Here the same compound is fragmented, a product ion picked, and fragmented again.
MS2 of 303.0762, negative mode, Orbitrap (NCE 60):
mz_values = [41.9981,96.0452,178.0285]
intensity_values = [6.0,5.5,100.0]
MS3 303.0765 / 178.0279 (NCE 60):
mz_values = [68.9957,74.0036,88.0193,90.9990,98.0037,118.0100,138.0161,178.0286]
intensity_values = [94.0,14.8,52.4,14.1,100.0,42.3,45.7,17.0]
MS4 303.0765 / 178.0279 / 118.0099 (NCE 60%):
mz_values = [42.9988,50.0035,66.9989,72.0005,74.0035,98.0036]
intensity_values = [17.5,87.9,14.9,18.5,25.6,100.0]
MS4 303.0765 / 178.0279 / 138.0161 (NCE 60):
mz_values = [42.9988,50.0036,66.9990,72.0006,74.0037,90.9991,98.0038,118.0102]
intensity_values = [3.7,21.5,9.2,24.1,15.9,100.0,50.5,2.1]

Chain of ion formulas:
C13H11F4N2O2-, minus C6H7NO2 gives C7H4F4N-, minus F3H3 gives C7HFN-
C13H11F4N2O2-, minus C6H7NO2 gives C7H4F4N-, minus F2H2 gives C7H2F2N-
Adduct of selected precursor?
[M-H]-
Determine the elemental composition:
C13H12F4N2O2
Deduced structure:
O=C1CCCC(C(=O)Nc2ccc(F)c(C(F)(F)F)c2)N1
